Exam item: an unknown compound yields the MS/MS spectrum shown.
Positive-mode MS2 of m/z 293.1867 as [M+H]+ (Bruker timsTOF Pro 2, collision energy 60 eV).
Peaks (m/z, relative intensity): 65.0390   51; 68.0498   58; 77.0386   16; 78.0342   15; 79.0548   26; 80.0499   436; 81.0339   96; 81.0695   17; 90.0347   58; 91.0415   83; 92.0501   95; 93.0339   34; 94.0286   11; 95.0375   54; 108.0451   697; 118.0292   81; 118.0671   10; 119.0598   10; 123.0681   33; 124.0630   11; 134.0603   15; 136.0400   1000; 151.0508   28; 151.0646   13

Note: [M+H]+ assumed; M = 293.1867 - 1.0073 = 292.1794 Da.
The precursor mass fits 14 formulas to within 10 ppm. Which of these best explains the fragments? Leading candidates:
C9H24N8OS +0.2 ppm, 61%
C16H24N2O3 +2.5 ppm, 98%
C11H25ClN6O +5.4 ppm, 39%
C9H21FN8O2 +7.8 ppm, 29%
Top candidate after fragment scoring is C16H24N2O3 at +2.5 ppm with RDBE 6.
Product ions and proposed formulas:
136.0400 C7H6NO2+, loss of C9H19NO
118.0292 C7H4NO+, loss of C9H21NO2
108.0451 C6H6NO+, loss of C10H19NO2
92.0501 C6H6N+, loss of C10H19NO3
91.0415 C6H5N+, loss of C10H20NO3
90.0347 C6H4N+, loss of C10H21NO3
81.0339 C5H5O+, loss of C11H20N2O2
80.0499 C5H6N+, loss of C11H19NO3
68.0498 C4H6N+, loss of C12H19NO3
Fragment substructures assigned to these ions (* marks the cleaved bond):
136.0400 *C(=O)c1c[nH]c(=O)cc1C
108.0451 *c1c[nH]c(=O)cc1C
81.0339 *CC1CCOC1*
The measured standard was N-{[(2S,3R)-2-tert-butyloxolan-3-yl]methyl}-4-methyl-6-oxo-1,6-dihydropyridine-3-carboxamide (C16H24N2O3), SMILES Cc1cc(=O)[nH]cc1C(=O)NCC1CCOC1C(C)(C)C.
